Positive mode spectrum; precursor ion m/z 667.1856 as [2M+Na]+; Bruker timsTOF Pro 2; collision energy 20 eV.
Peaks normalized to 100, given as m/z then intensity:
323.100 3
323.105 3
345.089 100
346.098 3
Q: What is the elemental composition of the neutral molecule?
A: C15H18N2O4S
